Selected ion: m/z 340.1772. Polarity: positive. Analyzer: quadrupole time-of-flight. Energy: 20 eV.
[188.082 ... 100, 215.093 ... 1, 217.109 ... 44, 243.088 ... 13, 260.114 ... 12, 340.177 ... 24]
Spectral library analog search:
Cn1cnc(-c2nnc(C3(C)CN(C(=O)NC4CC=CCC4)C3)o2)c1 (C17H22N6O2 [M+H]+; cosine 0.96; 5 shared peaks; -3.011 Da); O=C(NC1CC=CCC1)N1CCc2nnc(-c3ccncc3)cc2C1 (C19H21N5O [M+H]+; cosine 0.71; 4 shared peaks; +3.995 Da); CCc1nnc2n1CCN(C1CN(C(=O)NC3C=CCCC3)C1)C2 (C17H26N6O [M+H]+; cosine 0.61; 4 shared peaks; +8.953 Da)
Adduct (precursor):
[M+H]+
Neutral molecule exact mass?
339.1695
Which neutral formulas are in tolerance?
C18H21N5O2 (+1.2 ppm), C13H24F3N5S (-1.6 ppm), C15H25ClF3N3 (+3.0 ppm), C15H27F2NO3S (+5.8 ppm); 33 CHNOPSFCl formulas within 10 ppm
Anyone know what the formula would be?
C18H21N5O2
Which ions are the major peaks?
260.114 C12H14N5O2+, 243.088 C12H11N4O2+, 217.109 C11H13N4O+, 188.082 C10H10N3O+
Name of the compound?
N-(cyclohex-3-en-1-yl)-3-methyl-3-[5-(pyridin-2-yl)-1,3,4-oxadiazol-2-yl]azetidine-1-carboxamide
Top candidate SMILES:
c1(-c2ccccn2)nnc(C2(C)CN(C(=O)NC3CC=CCC3)C2)o1
